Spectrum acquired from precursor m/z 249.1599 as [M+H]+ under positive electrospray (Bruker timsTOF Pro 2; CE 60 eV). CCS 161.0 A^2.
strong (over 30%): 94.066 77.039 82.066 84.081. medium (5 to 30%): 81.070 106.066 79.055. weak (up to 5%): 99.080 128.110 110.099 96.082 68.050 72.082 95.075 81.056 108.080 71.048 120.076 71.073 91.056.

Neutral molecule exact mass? 248.1525
What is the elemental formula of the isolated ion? C14H21N2O2+
Fragment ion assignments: 94.066 C6H8N+, 82.066 C5H8N+, 77.039 C6H5+
Give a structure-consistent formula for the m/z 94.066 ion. C6H8N+
Q: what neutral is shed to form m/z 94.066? C8H13NO2
Characteristic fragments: 77.039 = phenyl
Molecular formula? C14H20N2O2
Sum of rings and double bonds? 6
Can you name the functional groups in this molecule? amide; secondary amine; benzene ring
Give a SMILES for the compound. O=C(CNC(C)C1CCCO1)Nc1ccccc1
